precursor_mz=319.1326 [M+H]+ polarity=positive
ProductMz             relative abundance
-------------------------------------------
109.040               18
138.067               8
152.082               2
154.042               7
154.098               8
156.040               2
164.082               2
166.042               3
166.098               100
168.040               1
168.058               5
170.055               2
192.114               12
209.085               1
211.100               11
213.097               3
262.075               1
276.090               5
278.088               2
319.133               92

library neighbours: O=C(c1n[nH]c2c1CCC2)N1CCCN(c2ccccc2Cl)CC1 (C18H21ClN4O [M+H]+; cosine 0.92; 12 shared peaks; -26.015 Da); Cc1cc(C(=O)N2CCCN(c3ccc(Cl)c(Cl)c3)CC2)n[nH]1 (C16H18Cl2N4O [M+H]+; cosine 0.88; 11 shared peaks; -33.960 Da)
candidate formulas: C9H18F4N6S (+1.1 ppm), C16H19ClN4O (+1.8 ppm), C18H19FO4 (-4.4 ppm), C13H22F4O2S (-7.4 ppm), C10H24Cl2N4O3 (+8.7 ppm); 55 CHNOPSFCl formulas within 10 ppm
formula: C16H19ClN4O
fragments: 211.100 C11H16ClN2+, 192.114 C10H14N3O+, 166.098 C8H12N3O+, 138.067 C6H8N3O+, 109.040 C5H5N2O+
groups: amide; aniline nitrogen; benzene ring; imidazole; aryl chloride
smiles: Cc1nc(C(=O)N2CCCN(c3ccccc3Cl)CC2)c[nH]1
name: 1-(2-chlorophenyl)-4-(2-methyl-1H-imidazole-4-carbonyl)-1,4-diazepane
instrument: Bruker timsTOF Pro 2
collision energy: 20 eV
ccs: 168.7
